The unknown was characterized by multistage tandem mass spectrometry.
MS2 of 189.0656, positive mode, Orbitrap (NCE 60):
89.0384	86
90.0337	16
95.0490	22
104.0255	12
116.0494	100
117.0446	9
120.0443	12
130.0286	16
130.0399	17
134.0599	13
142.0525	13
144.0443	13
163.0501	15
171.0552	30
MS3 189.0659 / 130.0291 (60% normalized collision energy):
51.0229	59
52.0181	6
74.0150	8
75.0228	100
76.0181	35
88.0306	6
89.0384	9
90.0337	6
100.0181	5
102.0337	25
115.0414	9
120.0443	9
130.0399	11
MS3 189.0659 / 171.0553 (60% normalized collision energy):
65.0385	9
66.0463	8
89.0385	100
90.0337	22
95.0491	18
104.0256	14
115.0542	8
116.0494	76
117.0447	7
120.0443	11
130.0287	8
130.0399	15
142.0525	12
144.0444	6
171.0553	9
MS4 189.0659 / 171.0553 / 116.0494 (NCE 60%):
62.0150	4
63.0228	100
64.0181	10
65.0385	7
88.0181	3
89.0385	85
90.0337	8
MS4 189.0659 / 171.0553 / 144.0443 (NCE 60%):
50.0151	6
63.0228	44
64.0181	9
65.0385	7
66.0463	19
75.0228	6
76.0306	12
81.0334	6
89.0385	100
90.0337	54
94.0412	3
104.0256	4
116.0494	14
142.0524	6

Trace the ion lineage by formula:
C10H9N2O2+, minus C2H5NO gives C8H4NO+
C10H9N2O2+, minus H2O gives C10H7N2O+, minus C2HNO gives C8H6N+
C10H9N2O2+, minus H2O gives C10H7N2O+, minus CHN gives C9H6NO+
Which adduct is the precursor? [M+H]+. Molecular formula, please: C10H8N2O2. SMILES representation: O=C(O)c1ccccc1-n1cccn1. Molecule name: 2-(1H-pyrazol-1-yl)benzoic acid.
